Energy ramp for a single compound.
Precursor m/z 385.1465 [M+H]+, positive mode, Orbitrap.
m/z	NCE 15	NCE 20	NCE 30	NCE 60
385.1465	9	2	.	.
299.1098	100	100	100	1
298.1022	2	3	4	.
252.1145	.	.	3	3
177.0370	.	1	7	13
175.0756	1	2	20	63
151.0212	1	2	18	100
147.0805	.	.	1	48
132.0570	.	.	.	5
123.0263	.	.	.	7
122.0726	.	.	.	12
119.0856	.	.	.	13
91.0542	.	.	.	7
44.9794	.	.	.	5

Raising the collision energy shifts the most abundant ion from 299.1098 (C18H19O2S+) to 151.0212 (C8H7OS+).
Question: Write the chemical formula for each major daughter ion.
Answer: 299.1098 C18H19O2S+, 177.0370 C10H9OS+, 175.0756 C11H11O2+, 151.0212 C8H7OS+, 147.0805 C10H11O+, 122.0726 C8H10O+, 119.0856 C9H11+
Question: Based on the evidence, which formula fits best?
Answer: C22H24O4S
Question: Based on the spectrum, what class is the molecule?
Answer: Linear 1,3-diarylpropanoids / Chalcones and dihydrochalcones
Question: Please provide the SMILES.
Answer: C(=O)(O)C(C)(C)Oc1c(C)cc(C=CC(=O)c2ccc(SC)cc2)cc1C
Question: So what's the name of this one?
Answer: Elafibranor
